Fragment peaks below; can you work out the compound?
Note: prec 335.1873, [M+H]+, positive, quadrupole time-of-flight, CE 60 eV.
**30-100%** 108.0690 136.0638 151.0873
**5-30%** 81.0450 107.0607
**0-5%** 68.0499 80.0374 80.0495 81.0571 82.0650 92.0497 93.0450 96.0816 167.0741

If [M+H]+ is correct, the neutral compound is 335.1873 - 1.0073 = 334.1800 Da.
Within 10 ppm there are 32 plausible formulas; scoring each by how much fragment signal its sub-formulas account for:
C17H23FN4O2 -1.4 ppm, 100%
C20H22N4O +2.0 ppm, 100%
C18H27N2O2P -3.0 ppm, 100%
C10H20F2N10O +3.2 ppm, 100%
Equal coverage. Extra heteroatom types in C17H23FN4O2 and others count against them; C20H22N4O stands (+2.0 ppm, RDBE 12).
What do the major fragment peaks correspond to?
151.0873 C8H11N2O+, loss of C12H12N2
136.0638 C7H8N2O+, loss of C13H15N2
108.0690 C6H8N2+, loss of C14H15N2O
107.0607 C6H7N2+, loss of C14H16N2O
93.0450 C5H5N2+, loss of C15H18N2O
81.0450 C4H5N2+, loss of C16H18N2O
For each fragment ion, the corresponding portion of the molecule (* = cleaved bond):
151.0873 *C(=O)c1cc(C(C)C)n(C)n1
81.0450 *c1cc(*)n(C)n1
The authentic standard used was 1-methyl-5-(propan-2-yl)-N-{2-[(pyridin-3-yl)methyl]phenyl}-1H-pyrazole-3-carboxamide, C20H22N4O, SMILES c1cncc(Cc2ccccc2NC(=O)c2cc(C(C)C)n(C)n2)c1.
